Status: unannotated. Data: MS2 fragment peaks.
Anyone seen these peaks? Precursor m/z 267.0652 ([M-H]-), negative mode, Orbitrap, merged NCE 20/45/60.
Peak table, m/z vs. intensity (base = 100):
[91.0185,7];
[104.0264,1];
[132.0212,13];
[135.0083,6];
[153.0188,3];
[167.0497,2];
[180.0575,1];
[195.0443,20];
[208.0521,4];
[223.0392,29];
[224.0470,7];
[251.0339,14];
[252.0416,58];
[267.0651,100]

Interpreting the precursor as [M-H]- gives M = 267.0652 + 1.0073, i.e. 268.0725 Da.
Only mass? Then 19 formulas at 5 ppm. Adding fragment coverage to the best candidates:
C8H13F5O4 -3.4 ppm, 80%
C16H12O4 -4.0 ppm, 100%
C7H14FN4O4P -4.5 ppm, 96%
Top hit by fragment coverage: C16H12O4 [-4.0 ppm, RDBE 11]
How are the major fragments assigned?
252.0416 C15H8O4-, loss of a methyl radical (CH3)
251.0339 C15H7O4-, loss of CH4
224.0470 C14H8O3-, loss of C2H3O
223.0392 C14H7O3-, loss of C2H4O
208.0521 C14H8O2-, loss of C2H3O2
132.0212 C8H4O2-, loss of C8H7O2
91.0185 C6H3O-, loss of C10H8O3
Suggested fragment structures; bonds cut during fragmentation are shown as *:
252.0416 *Oc1ccc(-c2coc3cc(O)ccc3c2=O)cc1
251.0339 *Oc1ccc(-c2coc3cc(O)ccc3c2=O)cc1
91.0185 *Oc1ccc(*)cc1
The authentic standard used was formononetin, C16H12O4, SMILES COc1ccc(-c2coc3cc(O)ccc3c2=O)cc1.
Where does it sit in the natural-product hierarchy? Shikimates and Phenylpropanoids; Isoflavonoids; Isoflavones
In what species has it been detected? Trifolium pratense, Dalbergia odorifera and 141 more
